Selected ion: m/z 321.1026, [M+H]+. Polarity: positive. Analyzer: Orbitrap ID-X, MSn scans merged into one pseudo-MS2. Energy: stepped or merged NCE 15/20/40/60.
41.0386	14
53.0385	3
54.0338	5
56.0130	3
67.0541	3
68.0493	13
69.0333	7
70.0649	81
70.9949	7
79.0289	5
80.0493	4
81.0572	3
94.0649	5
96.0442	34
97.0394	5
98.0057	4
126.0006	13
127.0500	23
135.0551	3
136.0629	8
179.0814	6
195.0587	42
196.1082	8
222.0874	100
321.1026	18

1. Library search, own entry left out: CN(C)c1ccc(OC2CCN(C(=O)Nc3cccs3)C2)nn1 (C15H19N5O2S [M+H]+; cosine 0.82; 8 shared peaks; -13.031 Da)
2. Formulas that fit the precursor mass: C22H12N2O (+1.1 ppm), C13H24Cl2F2S (+2.9 ppm), C8H15F3N4O6 (+3.0 ppm), C14H16N4O3S (+3.2 ppm), C8H18F2N4O5S (-4.0 ppm); 38 CHNOPSFCl formulas within 5 ppm
3. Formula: C14H16N4O3S
4. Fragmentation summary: 222.0874 C10H12N3O3+; 195.0587 C9H11N2OS+; 127.0500 C5H7N2O2+; 96.0442 C5H6NO+; 70.0649 C4H8N+
5. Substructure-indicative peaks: 70.0649 = pyrrolinium (proline/pyrrolidine immonium)
6. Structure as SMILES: COc1nccnc1OC1CCN(C(=O)Nc2cccs2)C1
